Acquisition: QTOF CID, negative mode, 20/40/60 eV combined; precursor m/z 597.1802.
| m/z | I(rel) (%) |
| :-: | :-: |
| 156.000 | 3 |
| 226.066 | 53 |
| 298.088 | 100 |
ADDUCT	[2M-H]-
FORMULA	C12H17N3O4S
PRECURSOR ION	C24H33N6O8S2-
